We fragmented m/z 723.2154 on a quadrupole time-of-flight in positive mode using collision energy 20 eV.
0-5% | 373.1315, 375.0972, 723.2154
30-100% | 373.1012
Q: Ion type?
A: [2M+Na]+
Q: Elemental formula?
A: C17H22N2O2S2
